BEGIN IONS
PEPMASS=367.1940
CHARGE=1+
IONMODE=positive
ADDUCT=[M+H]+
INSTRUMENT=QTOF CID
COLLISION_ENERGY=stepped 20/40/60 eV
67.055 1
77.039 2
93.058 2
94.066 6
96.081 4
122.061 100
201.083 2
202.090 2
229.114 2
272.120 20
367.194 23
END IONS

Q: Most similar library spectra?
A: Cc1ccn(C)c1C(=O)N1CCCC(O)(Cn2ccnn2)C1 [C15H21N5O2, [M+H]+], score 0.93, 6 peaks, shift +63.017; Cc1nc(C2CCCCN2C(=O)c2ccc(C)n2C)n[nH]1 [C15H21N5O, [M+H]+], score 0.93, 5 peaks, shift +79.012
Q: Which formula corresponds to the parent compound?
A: C21H23FN4O
Q: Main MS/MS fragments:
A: 272.120 C15H15FN3O+; 122.061 C7H8NO+; 96.081 C6H10N+
Q: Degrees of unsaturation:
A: 12
Q: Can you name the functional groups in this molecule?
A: amide; benzene ring; piperidine; imidazole; aryl fluoride
Q: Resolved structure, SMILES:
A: Cc1ccn(C)c1C(=O)N1CCCCC1c1nc(-c2cccc(F)c2)c[nH]1
Q: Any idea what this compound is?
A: 1-(1,3-dimethyl-1H-pyrrole-2-carbonyl)-2-[4-(3-fluorophenyl)-1H-imidazol-2-yl]piperidine
